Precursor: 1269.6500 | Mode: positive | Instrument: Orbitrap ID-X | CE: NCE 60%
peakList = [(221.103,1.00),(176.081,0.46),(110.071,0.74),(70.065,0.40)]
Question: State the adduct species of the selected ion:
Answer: [M+H]+
Question: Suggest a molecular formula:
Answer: C59H84N18O14
Question: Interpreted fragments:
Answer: 221.103 C10H13N4O2+; 110.071 C5H8N3+; 70.065 C4H8N+
Question: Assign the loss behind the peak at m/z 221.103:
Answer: C49H72N14O12
Question: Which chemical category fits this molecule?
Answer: Organic acids and derivatives > Carboxylic acids and derivatives > Amino acids, peptides, and analogues
Question: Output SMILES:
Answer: CC(C)CC(NC(=O)C(COC(C)(C)C)NC(=O)C(Cc1ccc(O)cc1)NC(=O)C(CO)NC(=O)C(Cc1c[nH]c2ccccc12)NC(=O)C(Cc1cnc[nH]1)NC(=O)C1CCC(=O)N1)C(=O)NC(CCCN=C(N)N)C(=O)N1CCCC1C(=O)NNC(N)=O
Question: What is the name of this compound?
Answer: goserelin
